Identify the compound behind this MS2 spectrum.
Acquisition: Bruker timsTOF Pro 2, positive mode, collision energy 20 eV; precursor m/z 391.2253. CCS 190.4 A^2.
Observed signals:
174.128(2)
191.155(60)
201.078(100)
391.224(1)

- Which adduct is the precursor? [M+H]+
- Provide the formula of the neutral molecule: C22H26N6O
- Structure, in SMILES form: CCC1CN(C)c2ccccc2CN1C(=O)Nc1ccnn1Cc1ccccn1
